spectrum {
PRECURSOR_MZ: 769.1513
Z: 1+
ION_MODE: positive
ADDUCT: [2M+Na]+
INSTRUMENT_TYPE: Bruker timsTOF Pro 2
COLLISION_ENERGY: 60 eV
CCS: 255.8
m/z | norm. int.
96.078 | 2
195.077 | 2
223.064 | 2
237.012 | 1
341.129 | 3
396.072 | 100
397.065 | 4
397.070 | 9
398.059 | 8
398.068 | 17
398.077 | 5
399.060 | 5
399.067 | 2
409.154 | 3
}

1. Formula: C16H15ClF3N3O2
2. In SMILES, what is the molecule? O=C(NC1CCCN(CC(F)(F)F)C1=O)c1cc2cc(Cl)ccc2[nH]1
